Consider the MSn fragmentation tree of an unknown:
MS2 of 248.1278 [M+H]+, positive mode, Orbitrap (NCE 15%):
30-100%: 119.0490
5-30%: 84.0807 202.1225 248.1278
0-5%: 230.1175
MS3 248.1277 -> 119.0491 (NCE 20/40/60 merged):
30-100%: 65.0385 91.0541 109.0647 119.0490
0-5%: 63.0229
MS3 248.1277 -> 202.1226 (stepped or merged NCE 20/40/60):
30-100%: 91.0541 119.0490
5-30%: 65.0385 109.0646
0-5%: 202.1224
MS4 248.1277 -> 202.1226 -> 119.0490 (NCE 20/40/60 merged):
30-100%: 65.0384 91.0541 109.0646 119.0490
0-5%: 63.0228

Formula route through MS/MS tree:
C14H18NO3+ -(C6H11NO2)-> C8H7O+
C14H18NO3+ -(CH2O2)-> C13H16NO+ -(C5H9N)-> C8H7O+
Q: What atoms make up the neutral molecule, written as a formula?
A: C14H17NO3
Q: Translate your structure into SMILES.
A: C1CCCN(C(=O)c2cccc(C)c2)C1C(=O)O
Q: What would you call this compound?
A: 1-(3-METHYLBENZOYL)PIPERIDINE-2-CARBOXYLIC ACID
